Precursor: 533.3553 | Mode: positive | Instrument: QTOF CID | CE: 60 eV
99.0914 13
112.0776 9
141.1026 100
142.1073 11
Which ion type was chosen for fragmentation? [2M+H]+
What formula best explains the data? C13H22N4O2
Precursor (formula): C26H45N8O4+
Total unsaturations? 5
Best-matching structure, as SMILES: CC(=O)N1CCN(Cc2nnc(C(C)(C)C)o2)CC1
